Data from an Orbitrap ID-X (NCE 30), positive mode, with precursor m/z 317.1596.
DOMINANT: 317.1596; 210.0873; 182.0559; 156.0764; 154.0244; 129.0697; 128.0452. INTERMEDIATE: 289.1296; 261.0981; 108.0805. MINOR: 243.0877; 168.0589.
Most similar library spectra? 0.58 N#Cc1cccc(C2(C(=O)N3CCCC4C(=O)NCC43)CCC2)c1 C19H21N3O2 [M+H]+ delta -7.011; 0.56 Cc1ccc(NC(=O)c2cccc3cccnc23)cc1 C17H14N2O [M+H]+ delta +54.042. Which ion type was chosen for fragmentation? [M+H]+. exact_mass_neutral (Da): 316.1535. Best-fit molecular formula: C16H20N4O3. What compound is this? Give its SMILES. CCOc1ncc(NC(=O)Nc2ccccc2C)c(OCC)n1.
